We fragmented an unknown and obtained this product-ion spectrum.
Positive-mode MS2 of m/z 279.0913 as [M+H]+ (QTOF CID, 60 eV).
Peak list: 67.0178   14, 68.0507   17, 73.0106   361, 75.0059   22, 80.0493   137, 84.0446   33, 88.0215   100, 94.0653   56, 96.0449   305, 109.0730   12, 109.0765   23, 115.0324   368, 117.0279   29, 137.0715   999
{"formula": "C12H14N4O2S", "smiles": "Cc1nc(C)c(CC(=O)Nc2ncc(C)s2)c(=O)[nH]1"}
